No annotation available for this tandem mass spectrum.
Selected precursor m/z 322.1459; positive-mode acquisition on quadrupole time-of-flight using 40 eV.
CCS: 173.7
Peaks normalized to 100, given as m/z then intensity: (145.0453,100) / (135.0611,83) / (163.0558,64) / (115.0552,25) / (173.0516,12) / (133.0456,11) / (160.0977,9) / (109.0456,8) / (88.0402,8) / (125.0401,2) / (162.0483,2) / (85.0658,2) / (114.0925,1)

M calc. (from [M+H]+): 322.1459 - 1.0073 = 321.1386 Da
10 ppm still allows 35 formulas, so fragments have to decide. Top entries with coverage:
C18H16FN5 -1.1 ppm, 94%
C8H22F2N5O4P +2.7 ppm, 73%
C17H20FNO4 +3.1 ppm, 96%
C15H17F2N5O -4.6 ppm, 95%
C17H21ClFN3 -6.8 ppm, 74%
Peak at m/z 88.0402: consistent with C3H6NO2+ from C17H20FNO4, impossible for C15H17F2N5O.
Final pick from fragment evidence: C17H20FNO4, at +3.1 ppm, RDBE 8.
Key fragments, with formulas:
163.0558 C10H8FO+, loss of C7H13NO3
160.0977 C7H14NO3+, loss of C10H7FO
145.0453 C10H6F+, loss of C7H15NO4
135.0611 C9H8F+, loss of C8H13NO4
133.0456 C9H6F+, loss of C8H15NO4
109.0456 C7H6F+, loss of C10H15NO4; fluorobenzyl
88.0402 C3H6NO2+, loss of C14H15FO2
Spectrum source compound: O=C(O)CN(C(=O)C1CC1c1cccc(F)c1)C1CCOCC1, C17H20FNO4.
